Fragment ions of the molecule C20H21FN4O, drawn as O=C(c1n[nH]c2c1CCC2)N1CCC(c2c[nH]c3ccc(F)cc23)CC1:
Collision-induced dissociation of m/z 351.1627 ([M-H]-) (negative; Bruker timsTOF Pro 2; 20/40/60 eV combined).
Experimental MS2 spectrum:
351.1633|100 = C20H20FN4O-,
217.1146|84 = C13H14FN2-,
160.0569|18 = C10H7FN-,
173.0636|6 = C11H8FN-,
134.0400|3 = C8H5FN-
